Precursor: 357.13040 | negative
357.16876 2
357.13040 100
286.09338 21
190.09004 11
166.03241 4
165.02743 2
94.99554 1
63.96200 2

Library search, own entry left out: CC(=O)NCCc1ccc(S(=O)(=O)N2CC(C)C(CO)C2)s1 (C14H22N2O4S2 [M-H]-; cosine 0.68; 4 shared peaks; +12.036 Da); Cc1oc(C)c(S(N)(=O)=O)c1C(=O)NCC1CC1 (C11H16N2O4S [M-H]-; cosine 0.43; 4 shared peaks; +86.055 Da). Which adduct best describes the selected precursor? [M-H]-. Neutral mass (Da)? 358.1385. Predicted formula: C16H26N2O3S2. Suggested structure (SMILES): CC(=O)NCCc1ccc(S(=O)(=O)NC2CCCCCCC2)s1. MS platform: Orbitrap ID-X. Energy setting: NCE 20.
